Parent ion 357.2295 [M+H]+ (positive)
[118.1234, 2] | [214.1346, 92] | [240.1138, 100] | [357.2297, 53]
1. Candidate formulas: C20H28N4O2 (+2.8 ppm), C10H26F2N10O2 (+3.9 ppm), C10H32N10S2 (-8.6 ppm); 34 CHNOPSFCl formulas within 10 ppm
2. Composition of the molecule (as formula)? C20H28N4O2
3. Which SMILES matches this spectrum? CCCC(C)(CO)NC(=O)Nc1c(C)c(C2CC2)nn1-c1ccccc1
4. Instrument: Bruker timsTOF Pro 2
5. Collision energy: 20 eV
6. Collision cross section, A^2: 189.9
